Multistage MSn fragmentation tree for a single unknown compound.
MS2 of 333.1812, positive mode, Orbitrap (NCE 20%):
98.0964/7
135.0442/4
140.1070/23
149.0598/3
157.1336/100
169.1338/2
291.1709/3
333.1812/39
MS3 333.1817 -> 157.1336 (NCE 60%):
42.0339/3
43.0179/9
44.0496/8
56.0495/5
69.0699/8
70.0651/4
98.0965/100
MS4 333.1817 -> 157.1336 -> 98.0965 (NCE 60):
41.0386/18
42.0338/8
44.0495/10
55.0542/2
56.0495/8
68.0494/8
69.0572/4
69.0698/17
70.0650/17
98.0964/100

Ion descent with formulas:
C18H25N2O4+ -(C10H8O3)-> C8H17N2O+ -(C2H5NO)-> C6H12N+
Adduct: [M+H]+. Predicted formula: C18H24N2O4. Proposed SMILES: CC(=O)N1CCC(CNC(=O)CCc2cccc3c2OCO3)CC1.
